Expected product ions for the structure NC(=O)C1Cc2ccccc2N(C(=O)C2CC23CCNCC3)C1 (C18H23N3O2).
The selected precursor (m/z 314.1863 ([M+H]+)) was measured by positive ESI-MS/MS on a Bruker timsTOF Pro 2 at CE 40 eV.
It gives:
[
203.0801 / 3
189.1031 / 6 = C11H13N2O+
177.1029 / 58 = C10H13N2O+
160.0766 / 100 = C10H10NO+
138.0916 / 32 = C8H12NO+
132.0812 / 92 = C9H10N+
121.0650 / 5 = C8H9O+
120.0809 / 9 = C8H10N+
110.0968 / 28 = C7H12N+
109.0653 / 82 = C7H9O+
97.0655 / 3 = C6H9O+
96.0812 / 6 = C6H10N+
94.0653 / 8 = C6H8N+
93.0700 / 11 = C7H9+
91.0547 / 8 = C7H7+
81.0699 / 68 = C6H9+
80.0494 / 3 = C5H6N+
79.0543 / 17 = C6H7+
77.0387 / 11 = C6H5+
68.0501 / 5 = C4H6N+
]
CCS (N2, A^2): 169.5
